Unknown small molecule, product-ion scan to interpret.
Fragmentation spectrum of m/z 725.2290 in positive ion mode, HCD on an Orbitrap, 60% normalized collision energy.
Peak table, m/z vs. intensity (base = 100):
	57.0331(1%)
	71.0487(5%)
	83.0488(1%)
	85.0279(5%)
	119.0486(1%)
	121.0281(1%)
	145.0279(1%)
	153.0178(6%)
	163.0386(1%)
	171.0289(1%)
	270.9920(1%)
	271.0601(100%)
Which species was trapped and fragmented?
[M+H]+
What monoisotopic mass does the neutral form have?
724.2215
Looking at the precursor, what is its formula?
C33H41O18+
Which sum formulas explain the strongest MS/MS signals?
271.0601 C15H11O5+, 153.0178 C7H5O4+, 85.0279 C4H5O2+
Deduce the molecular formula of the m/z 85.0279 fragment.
C4H5O2+
Which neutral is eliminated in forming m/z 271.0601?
C18H30O13
Substructure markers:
153.0178 = flavonoid A-ring RDA ion (1,3A+)
MolecularFormula:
C33H40O18
Count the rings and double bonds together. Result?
14
Predicted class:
Flavonoids / Flavonoid glycosides
NPClassifier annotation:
Shikimates and Phenylpropanoids; Flavonoids
Functional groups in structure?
phenol; alcohol; glycoside; benzene ring
Resolved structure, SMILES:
OC1C(O)C(COC2OC(C)C(O)C(O)C2O)OC(Oc2cc(O)c3c(=O)cc(-c4ccc(O)cc4)oc3c2)C1OC1OC(C)C(O)C(O)C1O
Which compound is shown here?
Ligustroflavone
